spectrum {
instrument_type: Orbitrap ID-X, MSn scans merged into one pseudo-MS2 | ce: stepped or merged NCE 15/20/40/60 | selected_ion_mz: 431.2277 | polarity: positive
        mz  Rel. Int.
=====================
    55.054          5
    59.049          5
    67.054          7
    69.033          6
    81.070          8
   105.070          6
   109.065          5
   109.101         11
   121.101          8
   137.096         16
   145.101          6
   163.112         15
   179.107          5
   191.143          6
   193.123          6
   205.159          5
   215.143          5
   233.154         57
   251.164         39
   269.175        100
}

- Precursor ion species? [M+H]+
- Top-ranked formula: C21H34O9
- Compound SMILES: CC1=C2CC(O)(C(C)(C)O)C(OC3OC(CO)C(O)C(O)C3O)CC(C)C2CC1=O
